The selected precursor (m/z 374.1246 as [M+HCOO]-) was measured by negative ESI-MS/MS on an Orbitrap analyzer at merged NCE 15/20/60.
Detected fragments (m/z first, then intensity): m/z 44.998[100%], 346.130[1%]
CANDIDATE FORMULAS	C14H15F4N5 (+0.1 ppm), C16H21F2NO2S (+0.9 ppm), C9H21F2N7S2 (-1.2 ppm), C19H15N5O (-3.8 ppm), C11H17ClFN9 (-4.7 ppm); 24 CHNOPSFCl formulas within 5 ppm
FORMULA	C19H15N5O
GROUPS	amide; nitrile; benzene ring
SMILES	N#Cc1cccc(C(=O)N2CC(n3cc(-c4ccccc4)nn3)C2)c1
